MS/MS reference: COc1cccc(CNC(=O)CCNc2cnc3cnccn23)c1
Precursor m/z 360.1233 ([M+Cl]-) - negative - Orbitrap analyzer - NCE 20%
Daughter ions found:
Major (> 30 %) at m/z 149.071 207.029 302.069 324.146 360.122.
